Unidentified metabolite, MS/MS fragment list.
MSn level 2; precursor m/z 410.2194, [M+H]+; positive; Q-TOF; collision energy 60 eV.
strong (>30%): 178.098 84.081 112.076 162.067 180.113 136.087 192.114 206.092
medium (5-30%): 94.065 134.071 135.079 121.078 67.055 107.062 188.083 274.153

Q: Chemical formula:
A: C22H27N5O3
Q: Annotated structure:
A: O=C(Nc1ccc(N2CCOCC2)nc1)C1CCN(C(=O)Nc2ccccc2)CC1
